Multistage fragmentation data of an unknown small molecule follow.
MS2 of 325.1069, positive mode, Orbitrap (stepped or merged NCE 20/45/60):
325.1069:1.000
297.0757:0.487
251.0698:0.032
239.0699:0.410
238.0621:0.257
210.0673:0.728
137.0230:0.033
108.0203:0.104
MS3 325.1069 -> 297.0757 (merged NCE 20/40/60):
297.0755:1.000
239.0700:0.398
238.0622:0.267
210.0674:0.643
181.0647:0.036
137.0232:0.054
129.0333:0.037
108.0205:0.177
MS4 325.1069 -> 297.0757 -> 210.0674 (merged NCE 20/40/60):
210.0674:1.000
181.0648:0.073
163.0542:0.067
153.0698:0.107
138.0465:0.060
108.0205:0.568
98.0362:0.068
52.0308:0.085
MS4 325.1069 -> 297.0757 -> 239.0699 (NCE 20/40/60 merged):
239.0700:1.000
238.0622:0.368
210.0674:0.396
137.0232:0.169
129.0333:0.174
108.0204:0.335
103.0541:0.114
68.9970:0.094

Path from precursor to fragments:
C19H17O5+ -(C2H4)-> C17H13O5+ -(C3H3O3)-> C14H10O2+
C19H17O5+ -(C2H4)-> C17H13O5+ -(C2H2O2)-> C15H11O3+
1. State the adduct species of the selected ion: [M+H]+
2. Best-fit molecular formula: C19H16O5
3. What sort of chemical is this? Flavonoids / Flavones
4. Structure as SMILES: CCOC(=O)COc1ccc2c(=O)cc(-c3ccccc3)oc2c1
5. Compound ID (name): Efloxate
